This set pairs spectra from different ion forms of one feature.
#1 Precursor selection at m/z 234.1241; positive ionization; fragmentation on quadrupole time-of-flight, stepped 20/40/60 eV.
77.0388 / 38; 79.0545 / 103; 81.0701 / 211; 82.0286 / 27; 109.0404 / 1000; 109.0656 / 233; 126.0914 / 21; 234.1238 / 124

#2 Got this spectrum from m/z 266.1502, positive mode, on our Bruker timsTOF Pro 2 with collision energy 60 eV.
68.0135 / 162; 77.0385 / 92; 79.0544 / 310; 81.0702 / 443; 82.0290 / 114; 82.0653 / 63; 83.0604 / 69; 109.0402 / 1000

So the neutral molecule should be 265.1430 from 234.1241 as [M+H-CH3OH]+; 265.1429 from 266.1502 as [M+H]+.
Q: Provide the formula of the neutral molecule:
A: C13H19N3O3
Q: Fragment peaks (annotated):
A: from the [M+H-CH3OH]+ precursor, 109.0656 C7H9O+; 109.0404 C5H5N2O+; 81.0701 C6H9+; 79.0545 C6H7+; 77.0388 C6H5+
Q: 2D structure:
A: C(=O)(NC1CCCCC1C(=O)OC)c1cn[nH]c1C
